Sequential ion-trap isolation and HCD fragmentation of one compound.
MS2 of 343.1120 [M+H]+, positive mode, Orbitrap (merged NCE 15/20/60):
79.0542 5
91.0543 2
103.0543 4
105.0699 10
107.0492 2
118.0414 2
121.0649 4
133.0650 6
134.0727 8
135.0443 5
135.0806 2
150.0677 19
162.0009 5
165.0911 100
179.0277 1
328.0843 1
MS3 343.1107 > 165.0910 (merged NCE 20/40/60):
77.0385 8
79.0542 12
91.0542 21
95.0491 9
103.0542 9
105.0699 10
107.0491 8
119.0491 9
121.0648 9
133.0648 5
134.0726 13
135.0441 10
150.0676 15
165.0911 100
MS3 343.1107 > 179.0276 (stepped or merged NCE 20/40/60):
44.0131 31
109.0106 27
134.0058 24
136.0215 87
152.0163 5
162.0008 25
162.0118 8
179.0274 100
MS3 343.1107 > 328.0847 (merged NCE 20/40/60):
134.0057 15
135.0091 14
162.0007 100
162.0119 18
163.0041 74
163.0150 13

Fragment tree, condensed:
C18H19N2O3S+ -(C8H6N2OS)-> C10H13O2+
C18H19N2O3S+ -(C10H12O2)-> C8H7N2OS+
Give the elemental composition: C18H18N2O3S. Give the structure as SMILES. COc1ccc(C(C)NC(=O)c2ccc3ncsc3c2)cc1OC.
